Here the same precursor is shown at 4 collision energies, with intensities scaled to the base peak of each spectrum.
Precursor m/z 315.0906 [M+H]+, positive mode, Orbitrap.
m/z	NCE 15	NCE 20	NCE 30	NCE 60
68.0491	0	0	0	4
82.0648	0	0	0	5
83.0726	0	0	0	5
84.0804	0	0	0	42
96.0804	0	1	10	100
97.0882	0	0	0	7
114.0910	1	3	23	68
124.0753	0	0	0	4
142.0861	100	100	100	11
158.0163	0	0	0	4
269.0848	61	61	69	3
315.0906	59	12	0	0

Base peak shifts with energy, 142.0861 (C7H12NO2+) first, then 96.0804 (C6H10N+) at the top of the ramp.
Question: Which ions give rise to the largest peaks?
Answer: 269.0848 C13H15ClFN2O+; 142.0861 C7H12NO2+; 114.0910 C6H12NO+; 96.0804 C6H10N+; 84.0804 C5H10N+
Question: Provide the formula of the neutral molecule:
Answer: C14H16ClFN2O3
Question: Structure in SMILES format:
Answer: CC1(C(=O)O)CCCN1CC(=O)Nc1ccc(F)cc1Cl
